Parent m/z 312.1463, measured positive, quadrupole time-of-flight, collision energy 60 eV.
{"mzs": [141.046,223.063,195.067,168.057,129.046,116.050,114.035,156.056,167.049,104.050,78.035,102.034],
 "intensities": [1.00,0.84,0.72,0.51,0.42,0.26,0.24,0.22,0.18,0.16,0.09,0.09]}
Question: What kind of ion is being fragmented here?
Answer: [M+H]+
Question: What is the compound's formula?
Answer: C16H17N5O2
Question: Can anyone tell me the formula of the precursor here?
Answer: C16H18N5O2+
Question: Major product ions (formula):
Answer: 223.063 C12H7N4O+, 195.067 C11H7N4+, 78.035 C5H4N+
Question: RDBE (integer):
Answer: 11
Question: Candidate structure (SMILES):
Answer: CC(CCO)NC(=O)c1cnn2c(-c3cccnc3)ccnc12
